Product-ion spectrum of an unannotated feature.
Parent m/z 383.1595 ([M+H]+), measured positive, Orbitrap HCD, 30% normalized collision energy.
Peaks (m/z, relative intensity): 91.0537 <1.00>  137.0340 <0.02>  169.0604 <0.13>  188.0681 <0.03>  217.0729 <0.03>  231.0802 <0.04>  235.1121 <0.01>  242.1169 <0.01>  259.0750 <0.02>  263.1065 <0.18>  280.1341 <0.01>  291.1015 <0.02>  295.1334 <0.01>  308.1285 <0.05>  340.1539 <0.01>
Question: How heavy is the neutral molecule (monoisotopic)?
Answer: 382.1529
Question: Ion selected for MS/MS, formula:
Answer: C21H23N2O5+
Question: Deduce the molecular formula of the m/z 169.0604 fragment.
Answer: C7H9N2O3+
Question: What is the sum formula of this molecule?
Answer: C21H22N2O5
Question: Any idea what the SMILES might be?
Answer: COC(=O)C1=C(C)NC(=O)NC1c1ccc(OCc2ccccc2)c(OC)c1
